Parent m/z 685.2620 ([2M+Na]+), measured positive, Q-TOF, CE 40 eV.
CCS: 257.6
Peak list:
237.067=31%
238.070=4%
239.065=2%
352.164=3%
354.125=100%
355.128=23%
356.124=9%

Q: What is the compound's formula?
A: C17H21N3O2S
Q: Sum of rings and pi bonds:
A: 9
Q: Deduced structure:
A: Cc1ccccc1-c1nnc(SCC(=O)N2CCC(C)CC2)o1
Q: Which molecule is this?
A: 2-{[5-(2-methylphenyl)-1,3,4-oxadiazol-2-yl]sulfanyl}-1-(4-methylpiperidin-1-yl)ethan-1-one
